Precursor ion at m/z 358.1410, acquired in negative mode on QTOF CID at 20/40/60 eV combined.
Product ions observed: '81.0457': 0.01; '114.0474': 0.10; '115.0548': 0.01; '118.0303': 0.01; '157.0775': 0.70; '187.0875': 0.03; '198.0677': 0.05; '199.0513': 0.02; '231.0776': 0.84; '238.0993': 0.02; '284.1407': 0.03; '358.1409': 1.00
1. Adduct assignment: [M-H]-
2. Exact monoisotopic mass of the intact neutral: 359.1481
3. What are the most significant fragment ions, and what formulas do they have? 198.0677 C11H8N3O-; 157.0775 C10H9N2-
4. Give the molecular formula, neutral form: C18H21N3O5
5. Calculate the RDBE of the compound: 10
6. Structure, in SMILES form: COc1ccccc1-c1nn(C)cc1C(=O)N1CCOC(CC(=O)O)C1
